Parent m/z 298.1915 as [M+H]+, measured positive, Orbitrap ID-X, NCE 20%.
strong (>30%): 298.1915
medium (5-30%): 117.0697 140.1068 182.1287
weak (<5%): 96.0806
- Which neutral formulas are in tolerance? C18H23N3O (+0.4 ppm), C10H25ClFN7 (-0.6 ppm), C8H21F2N9O (+1.7 ppm), C15H24FN3O2 (-3.5 ppm), C13H23F4N3 (+4.8 ppm); 6 CHNOPSFCl formulas within 5 ppm
- Identify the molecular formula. C18H23N3O
- Which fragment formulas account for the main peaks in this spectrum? 182.1287 C9H16N3O+; 117.0697 C9H9+
- Which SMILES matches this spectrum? C(Cc1nc(C2CCc3ccccc32)no1)C1CCCNC1
